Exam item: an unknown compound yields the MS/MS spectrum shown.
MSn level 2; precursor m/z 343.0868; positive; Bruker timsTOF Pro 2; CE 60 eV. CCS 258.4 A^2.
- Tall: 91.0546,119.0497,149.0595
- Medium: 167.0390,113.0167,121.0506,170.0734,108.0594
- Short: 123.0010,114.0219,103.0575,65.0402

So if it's [M+H]+, the molecule itself is 343.0868 - 1.0073 = 342.0795 Da.
Mass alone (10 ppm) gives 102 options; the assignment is C16H14N4O3S, error +2.5 ppm, RDBE 12.
The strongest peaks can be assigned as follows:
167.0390 C6H7N4S+, loss of C10H8O3
149.0595 C9H9O2+, loss of C7H6N4OS
121.0506 C5H5N4+, loss of C11H10O3S
119.0497 C8H7O+, loss of C8H8N4O2S
91.0546 C7H7+, loss of C9H8N4O3S; benzyl/tropylium
Compound: c12cc(C(C)C(=O)Nc3nc4n(c3C#N)CCS4)ccc1OCO2; Formula: C16H14N4O3S
